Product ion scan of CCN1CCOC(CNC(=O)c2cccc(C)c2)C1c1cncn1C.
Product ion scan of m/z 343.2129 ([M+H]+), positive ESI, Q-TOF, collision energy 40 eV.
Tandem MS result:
• 272.1405 = 246
• 254.1299 = 111
• 196.1451 = 70
• 137.0716 = 73
• 126.0917 = 1000
• 125.0713 = 641
• 119.0497 = 674
• 109.0765 = 105
• 96.0685 = 65
• 91.0546 = 93
• 83.0605 = 83
